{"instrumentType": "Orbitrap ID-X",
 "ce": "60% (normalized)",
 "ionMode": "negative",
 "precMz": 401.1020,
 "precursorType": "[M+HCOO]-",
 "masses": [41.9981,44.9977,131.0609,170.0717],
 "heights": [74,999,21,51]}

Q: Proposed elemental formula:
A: C18H17ClN4O2
Q: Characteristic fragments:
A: 41.9981 = cyanate
Q: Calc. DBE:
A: 12
Q: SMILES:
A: COc1cc(Cl)cc(C(=O)NCCc2cnn(-c3ccccc3)n2)c1
